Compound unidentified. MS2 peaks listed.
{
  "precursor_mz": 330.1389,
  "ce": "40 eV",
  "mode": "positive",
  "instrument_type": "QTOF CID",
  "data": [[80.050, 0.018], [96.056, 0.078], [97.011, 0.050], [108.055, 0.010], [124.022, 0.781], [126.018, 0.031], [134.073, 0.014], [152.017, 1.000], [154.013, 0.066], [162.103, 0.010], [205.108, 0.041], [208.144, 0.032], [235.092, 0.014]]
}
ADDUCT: [M+H]+
FORMULA: C16H19N5OS
SMILES: O=C(c1cnc(C2CC2)s1)N1CCC(Nc2cccnn2)CC1
NAME: N-[1-(2-cyclopropyl-1,3-thiazole-5-carbonyl)piperidin-4-yl]pyridazin-3-amine
